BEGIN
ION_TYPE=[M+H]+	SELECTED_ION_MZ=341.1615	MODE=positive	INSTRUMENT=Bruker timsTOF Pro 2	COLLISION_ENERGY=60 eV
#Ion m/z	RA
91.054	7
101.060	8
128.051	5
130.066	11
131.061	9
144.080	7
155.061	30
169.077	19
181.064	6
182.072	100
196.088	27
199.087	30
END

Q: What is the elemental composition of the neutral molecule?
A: C18H20N4O3
Q: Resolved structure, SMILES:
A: COC1(c2nnc(-c3cnn(-c4ccccc4C)c3C)o2)CCOC1
